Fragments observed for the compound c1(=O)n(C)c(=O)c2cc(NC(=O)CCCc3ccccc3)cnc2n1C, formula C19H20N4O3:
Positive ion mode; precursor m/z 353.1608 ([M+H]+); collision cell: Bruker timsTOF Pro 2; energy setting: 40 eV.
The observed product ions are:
Strong, 30-100% at m/z 207.0882 [C9H11N4O2+].
Medium, 5-30% at m/z 91.0545 [C7H7+] 122.0719 129.0702 [C10H9+] 147.0808 [C10H11O+] 150.0669 [C7H8N3O+] 205.0730 [C9H9N4O2+] 296.1402 353.1610 [C19H21N4O3+].
Weak, 0-5% at m/z 123.0559.
